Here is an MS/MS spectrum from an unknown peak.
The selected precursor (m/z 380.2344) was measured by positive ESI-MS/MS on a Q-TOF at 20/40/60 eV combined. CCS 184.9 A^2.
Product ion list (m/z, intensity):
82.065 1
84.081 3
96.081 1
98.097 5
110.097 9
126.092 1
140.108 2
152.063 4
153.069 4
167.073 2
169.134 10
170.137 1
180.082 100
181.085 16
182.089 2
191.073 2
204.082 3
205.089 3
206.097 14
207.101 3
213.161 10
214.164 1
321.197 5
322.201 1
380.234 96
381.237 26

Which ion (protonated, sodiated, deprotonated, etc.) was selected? [M+H]+. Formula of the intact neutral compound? C23H29N3O2. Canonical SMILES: CC(=O)NCC1CCN(CC(O)Cn2c3ccccc3c3ccccc32)CC1.
